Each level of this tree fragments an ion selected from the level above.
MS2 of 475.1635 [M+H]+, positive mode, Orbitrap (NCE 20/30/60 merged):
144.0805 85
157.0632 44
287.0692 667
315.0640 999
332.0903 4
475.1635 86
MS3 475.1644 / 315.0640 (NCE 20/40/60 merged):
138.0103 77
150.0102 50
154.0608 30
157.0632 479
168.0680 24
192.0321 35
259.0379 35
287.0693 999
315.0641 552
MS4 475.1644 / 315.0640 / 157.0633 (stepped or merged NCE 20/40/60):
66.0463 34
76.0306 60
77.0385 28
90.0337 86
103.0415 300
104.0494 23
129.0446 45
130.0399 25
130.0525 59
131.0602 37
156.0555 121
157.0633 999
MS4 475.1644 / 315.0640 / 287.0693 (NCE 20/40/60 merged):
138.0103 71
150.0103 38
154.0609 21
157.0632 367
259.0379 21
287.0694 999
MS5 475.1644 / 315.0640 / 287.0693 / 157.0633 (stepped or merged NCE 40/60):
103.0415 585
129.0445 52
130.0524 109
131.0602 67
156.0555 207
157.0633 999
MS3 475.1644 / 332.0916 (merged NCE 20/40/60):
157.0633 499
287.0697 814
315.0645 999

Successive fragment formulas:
C25H24ClN6O2+, minus C10H12N2 gives C15H12ClN4O2+, minus CO gives C14H12ClN4O+
C25H24ClN6O2+, minus C10H9N gives C15H15ClN5O2+
What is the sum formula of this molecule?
C25H23ClN6O2
Please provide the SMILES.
N(CCc1c[nH]c2ccccc12)C(=O)CCCc1nnc2c(=O)n(-c3ccc(Cl)cc3)ccn12
Identified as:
4-[7-(4-CHLOROPHENYL)-8-OXO-7H,8H-[1,2,4]TRIAZOLO[4,3-A]PYRAZIN-3-YL]-N-[2-(1H-INDOL-3-YL)ETHYL]BUTANAMIDE
